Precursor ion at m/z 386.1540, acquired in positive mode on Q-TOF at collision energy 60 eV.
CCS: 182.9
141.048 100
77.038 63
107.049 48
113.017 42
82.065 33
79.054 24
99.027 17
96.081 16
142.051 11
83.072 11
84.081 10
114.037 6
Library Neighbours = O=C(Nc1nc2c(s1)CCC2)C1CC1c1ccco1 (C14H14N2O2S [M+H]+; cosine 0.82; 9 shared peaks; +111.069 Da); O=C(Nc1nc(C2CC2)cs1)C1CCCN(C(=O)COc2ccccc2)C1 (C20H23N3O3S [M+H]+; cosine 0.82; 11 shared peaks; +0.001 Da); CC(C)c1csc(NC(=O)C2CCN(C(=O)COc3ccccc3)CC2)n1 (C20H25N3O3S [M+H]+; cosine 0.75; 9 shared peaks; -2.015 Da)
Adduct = [M+H]+
Candidate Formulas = C20H23N3O3S (+1.8 ppm), C17H21F6NO2 (-2.4 ppm), C10H21F2N9O3S (+2.9 ppm), C9H23ClF3N7O4 (+3.9 ppm), C10H24ClF4N7S (+7.4 ppm); 104 CHNOPSFCl formulas within 10 ppm
Formula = C20H23N3O3S
Fragments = 141.048 C6H9N2S+, 107.049 C7H7O+, 77.038 C6H5+
Diagnostic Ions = 84.081 = tetrahydropyridinium (piperidine type); 77.038 = phenyl
Groups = amide, benzene ring, piperidine, thiazole
Smiles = O=C(Nc1nc(C2CC2)cs1)C1CCN(C(=O)COc2ccccc2)CC1
